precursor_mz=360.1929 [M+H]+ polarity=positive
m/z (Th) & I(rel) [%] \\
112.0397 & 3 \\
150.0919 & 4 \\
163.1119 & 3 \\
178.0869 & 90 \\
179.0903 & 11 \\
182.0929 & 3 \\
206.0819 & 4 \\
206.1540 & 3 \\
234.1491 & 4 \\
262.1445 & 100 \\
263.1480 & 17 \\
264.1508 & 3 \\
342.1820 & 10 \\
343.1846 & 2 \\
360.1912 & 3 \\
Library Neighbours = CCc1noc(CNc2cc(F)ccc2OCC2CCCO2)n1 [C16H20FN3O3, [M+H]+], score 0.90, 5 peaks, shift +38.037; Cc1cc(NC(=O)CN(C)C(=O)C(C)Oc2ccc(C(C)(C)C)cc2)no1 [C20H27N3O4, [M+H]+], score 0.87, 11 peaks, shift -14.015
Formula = C19H25N3O4
Fragments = 342.1820 C19H24N3O3+; 262.1445 C15H20NO3+; 206.0819 C11H12NO3+; 178.0869 C10H12NO2+; 150.0919 C9H12NO+
Smiles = Cc1cc(NC(=O)CN(C)C(=O)COc2ccc(C(C)(C)C)cc2)no1
Name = 2-(4-tert-butylphenoxy)-N-methyl-N-{[(5-methyl-1,2-oxazol-3-yl)carbamoyl]methyl}acetamide
Instrument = Bruker timsTOF Pro 2
Collision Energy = 20 eV
Ccs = 185.2
